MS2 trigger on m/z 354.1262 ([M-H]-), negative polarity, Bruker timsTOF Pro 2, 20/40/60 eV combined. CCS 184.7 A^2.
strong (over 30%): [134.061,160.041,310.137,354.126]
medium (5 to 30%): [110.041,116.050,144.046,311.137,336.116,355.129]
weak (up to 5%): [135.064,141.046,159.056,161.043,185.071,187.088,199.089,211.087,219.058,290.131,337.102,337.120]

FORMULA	C19H18FN3O3
SMILES	NC(=O)c1ccccc1CC(=O)NC1CCN(c2ccccc2F)C1=O
